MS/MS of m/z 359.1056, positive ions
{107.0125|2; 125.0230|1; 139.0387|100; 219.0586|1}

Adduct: [M+H]+
Formula: C18H18N2O4S
Precursor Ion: C18H19N2O4S+
Fragments: 139.0387 C7H7O3+
Groups: ester, methoxy, furan, thiophene, pyrimidine
Smiles: COC(=O)c1coc(Cn2cnc3sc4c(c3c2=O)CCC(C)C4)c1
Instrument: Orbitrap ID-X
Collision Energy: NCE 30
